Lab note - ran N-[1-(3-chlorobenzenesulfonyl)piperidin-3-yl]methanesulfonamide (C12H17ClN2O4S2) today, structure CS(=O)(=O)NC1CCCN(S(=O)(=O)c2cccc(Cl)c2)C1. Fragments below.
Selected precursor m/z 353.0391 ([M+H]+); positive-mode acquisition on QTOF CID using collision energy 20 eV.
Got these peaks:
<mz>258.035 203.989 353.040 174.962</mz>
<y>1.000 0.231 0.137 0.062</y>
Ion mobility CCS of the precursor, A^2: 180.5
